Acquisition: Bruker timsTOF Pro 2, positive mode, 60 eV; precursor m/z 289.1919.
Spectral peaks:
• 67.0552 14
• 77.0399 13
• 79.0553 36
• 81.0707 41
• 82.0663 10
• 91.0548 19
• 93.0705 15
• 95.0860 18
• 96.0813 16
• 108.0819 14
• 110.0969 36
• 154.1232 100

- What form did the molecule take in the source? [M+H]+
- From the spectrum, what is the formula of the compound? C17H24N2O2
- Which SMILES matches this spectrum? Cc1ccc(NC(=O)CN2CCC3(CCOCC3)C2)cc1
